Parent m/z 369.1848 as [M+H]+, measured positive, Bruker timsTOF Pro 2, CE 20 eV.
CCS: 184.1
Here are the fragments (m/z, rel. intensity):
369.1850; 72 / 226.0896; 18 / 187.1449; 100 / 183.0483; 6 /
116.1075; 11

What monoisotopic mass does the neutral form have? 368.1770
Possible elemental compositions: C18H28N2O4S (+1.5 ppm), C13H26ClF5N4 (+2.5 ppm), C12H29N6O3PS (+4.3 ppm); 65 CHNOPSFCl formulas within 10 ppm
Top-ranked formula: C18H28N2O4S
Candidate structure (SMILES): CC1CN(C(=O)CN(C)C(C)c2ccc(S(C)(=O)=O)cc2)CC(C)O1
